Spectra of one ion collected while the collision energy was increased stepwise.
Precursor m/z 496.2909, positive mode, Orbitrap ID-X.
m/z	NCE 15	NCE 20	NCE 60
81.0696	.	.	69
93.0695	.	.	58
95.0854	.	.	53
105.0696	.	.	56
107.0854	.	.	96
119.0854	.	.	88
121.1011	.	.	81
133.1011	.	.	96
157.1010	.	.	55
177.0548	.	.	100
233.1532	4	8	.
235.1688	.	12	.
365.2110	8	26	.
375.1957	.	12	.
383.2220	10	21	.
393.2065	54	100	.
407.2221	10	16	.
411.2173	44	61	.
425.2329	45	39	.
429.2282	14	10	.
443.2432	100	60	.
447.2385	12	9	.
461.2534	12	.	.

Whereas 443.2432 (C26H35O6+) is the most intense fragment under gentle conditions, 177.0548 (C10H9O3+) prevails under harsh ones.
State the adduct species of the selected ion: [M+NH4]+
Suggest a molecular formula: C26H38O8
Which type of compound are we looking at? Lipids and lipid-like molecules > Fatty Acyls > Eicosanoids
Proposed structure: C=C1CC2C(C)(CCC(=O)O)C(C(C)(C)O)CCC2(C)C2(C(=O)OC)C(=O)C(C)(O)C(=O)C12C
